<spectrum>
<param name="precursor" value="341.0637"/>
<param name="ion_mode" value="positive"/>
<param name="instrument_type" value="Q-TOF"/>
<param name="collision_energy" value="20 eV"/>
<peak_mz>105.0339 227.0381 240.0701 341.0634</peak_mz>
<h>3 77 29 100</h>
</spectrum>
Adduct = [M+H]+
Candidate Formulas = C8H14Cl2N8O3 (-0.5 ppm), C14H16N2O4S2 (+3.7 ppm), C11H17F5O2S2 (-7.6 ppm); 118 CHNOPSFCl formulas within 10 ppm
Formula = C14H16N2O4S2
Precursor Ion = C14H17N2O4S2+
Rdbe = 8
Groups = amide; sulfone; methoxy; benzene ring; thiazole
Smiles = COCCS(=O)(=O)c1ccc(C(=O)N(C)c2nccs2)cc1
